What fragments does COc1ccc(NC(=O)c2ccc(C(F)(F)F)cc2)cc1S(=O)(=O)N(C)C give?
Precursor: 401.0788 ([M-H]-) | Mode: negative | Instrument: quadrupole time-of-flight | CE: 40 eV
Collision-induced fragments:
134.0248 = 24
241.0293 = 8
264.0650 = 3 C14H9F3NO-
278.0443 = 3
279.0519 = 100
292.0602 = 4 C15H9F3NO2-
294.0401 = 7 C14H10F2NO2S-
343.0158 = 8
386.0566 = 7 C16H13F3N2O4S-
